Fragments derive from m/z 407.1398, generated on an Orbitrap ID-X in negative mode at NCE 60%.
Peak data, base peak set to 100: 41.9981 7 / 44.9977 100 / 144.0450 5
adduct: [M+HCOO]-
formula: C17H22N4O3S
fragments: 41.9981 CNO-
groups: urea, thioether, benzene ring
smiles: CSCc1cccc(CNC(=O)NC2CCOC2c2nc(C)no2)c1
